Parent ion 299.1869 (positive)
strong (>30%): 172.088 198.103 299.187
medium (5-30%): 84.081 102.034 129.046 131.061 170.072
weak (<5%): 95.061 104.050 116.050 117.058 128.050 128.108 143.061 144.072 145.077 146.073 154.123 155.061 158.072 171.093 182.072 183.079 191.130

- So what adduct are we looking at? [M+H]+
- Monoisotopic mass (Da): 298.1794
- Which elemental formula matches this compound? C17H22N4O
- what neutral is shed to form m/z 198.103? C5H11NO
- What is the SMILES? c1ccc2c(N3CCN(CC4CCOC4)CC3)nncc2c1
- Which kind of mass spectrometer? Bruker timsTOF Pro 2
- CE: 20/40/60 eV combined
- Collision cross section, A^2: 169.4
